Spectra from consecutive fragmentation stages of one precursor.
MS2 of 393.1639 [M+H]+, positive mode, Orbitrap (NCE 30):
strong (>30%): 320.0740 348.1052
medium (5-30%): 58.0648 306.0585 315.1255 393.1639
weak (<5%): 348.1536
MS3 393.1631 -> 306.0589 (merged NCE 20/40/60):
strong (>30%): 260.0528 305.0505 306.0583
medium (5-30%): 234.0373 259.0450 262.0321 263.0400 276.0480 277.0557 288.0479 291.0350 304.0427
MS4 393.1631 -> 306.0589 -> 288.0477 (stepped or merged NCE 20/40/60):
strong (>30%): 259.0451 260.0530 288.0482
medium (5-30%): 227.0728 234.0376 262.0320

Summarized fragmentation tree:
C23H25N2O2S+ -(C5H13N)-> C18H12NO2S+ -(H2O)-> C18H10NOS+
Anyone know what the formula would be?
C23H24N2O2S
Compound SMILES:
c1cc(-c2c(O)cc(C)c3[nH]c(=O)c4sccc4c23)ccc1C(C)CN(C)C
